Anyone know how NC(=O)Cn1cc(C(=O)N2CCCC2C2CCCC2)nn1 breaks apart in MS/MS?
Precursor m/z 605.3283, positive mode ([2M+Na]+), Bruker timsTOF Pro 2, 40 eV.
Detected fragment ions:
149.033(23)
286.154(13)
314.160(100)
